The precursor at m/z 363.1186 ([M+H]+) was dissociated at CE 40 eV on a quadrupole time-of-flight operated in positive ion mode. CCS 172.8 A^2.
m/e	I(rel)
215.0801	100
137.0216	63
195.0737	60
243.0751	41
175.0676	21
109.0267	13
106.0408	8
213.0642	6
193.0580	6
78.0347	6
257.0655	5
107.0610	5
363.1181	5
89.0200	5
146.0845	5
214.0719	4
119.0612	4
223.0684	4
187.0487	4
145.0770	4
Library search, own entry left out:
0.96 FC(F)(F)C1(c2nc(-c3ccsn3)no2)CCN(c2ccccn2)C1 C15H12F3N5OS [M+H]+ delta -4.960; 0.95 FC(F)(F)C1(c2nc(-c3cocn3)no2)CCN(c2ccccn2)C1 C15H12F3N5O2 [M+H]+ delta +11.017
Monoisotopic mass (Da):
362.1103
Candidate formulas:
C18H16F6O (+2.2 ppm), C16H13F3N6O (+2.8 ppm), C16H19ClN6S (+9.1 ppm); 115 CHNOPSFCl formulas within 10 ppm
Formula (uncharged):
C16H13F3N6O
Translate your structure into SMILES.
FC(F)(F)C1(c2nc(-c3cnccn3)no2)CCN(c2ccccn2)C1
Compound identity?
2-{5-[1-(pyridin-2-yl)-3-(trifluoromethyl)pyrrolidin-3-yl]-1,2,4-oxadiazol-3-yl}pyrazine
